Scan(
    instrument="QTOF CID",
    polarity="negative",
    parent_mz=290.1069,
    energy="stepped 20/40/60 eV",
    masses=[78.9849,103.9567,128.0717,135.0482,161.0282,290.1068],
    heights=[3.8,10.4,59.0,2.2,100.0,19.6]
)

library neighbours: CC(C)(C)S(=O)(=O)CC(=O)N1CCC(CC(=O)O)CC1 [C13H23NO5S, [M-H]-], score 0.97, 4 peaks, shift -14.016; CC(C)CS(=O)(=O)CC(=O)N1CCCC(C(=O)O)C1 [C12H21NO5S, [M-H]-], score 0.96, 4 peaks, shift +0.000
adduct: [M-H]-
neutral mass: 291.1140
candidate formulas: C8H17F4N5S (+0.3 ppm), C12H21NO5S (+0.5 ppm), C13H14FN5O2 (+3.5 ppm), C8H17N7O3S (+9.7 ppm), C10H15F6N3 (-9.8 ppm); 29 CHNOPSFCl formulas within 10 ppm
formula: C12H21NO5S
name: 3-methyl-1-[2-(2-methylpropanesulfonyl)acetyl]pyrrolidine-3-carboxylic acid
smiles: C1CN(C(=O)CS(=O)(=O)CC(C)C)CC1(C)C(=O)O
